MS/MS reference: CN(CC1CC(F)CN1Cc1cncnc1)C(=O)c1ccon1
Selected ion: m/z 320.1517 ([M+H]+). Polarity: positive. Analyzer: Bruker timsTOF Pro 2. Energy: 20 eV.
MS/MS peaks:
    80.050  13
    93.045  2
    95.061  16
    174.103  5
    194.110  71 (C10H13FN3+)
    206.093  5 (C10H12N3O2+)
    226.100  55 (C10H13FN3O2+)
    320.153  100 (C15H19FN5O2+)
